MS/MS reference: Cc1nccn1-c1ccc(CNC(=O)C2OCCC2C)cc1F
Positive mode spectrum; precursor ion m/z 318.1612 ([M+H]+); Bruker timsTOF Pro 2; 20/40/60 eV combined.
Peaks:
318.1620 (100%);
290.1665 (6%);
232.0886 (10%);
216.0935 (8%);
204.0933 (4%);
190.0906 (30%);
176.0745 (3%);
148.0563 (21%);
135.0484 (4%);
81.0447 (4%)
CCS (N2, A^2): 182.4
